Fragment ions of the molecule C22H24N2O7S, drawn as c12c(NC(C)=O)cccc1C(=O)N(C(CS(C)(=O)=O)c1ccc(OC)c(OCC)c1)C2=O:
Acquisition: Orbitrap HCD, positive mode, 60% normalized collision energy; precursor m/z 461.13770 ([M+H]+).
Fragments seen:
High [30-100%]: 135.04353; 150.06697; 178.09834
Low [0-5%]: 107.04864; 163.04965; 188.05747
